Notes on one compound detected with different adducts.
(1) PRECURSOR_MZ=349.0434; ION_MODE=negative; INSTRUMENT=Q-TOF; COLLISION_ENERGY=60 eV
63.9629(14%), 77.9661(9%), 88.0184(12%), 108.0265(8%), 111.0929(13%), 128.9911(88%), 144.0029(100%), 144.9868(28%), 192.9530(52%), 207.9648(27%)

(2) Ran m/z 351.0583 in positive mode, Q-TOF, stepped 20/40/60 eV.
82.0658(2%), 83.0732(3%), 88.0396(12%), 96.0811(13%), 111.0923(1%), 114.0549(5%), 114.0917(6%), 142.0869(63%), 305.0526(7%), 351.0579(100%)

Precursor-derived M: 350.0507 from 349.0434 as [M-H]-; 350.0510 from 351.0583 as [M+H]+.
Question: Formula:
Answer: C13H16ClFN2O4S
Question: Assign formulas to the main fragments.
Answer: from the [M-H]- precursor, 207.9648 C6H4ClFNO2S-; 192.9530 C6H3ClFO2S-; 128.9911 C6H3ClF-; 111.0929 C6H11N2-; 63.9629 O2S-
Question: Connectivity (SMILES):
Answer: c1(F)cc(Cl)cc(S(=O)(=O)NC2CCN(CC(=O)O)CC2)c1
Question: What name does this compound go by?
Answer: 2-[4-(3-chloro-5-fluorobenzenesulfonamido)piperidin-1-yl]acetic acid
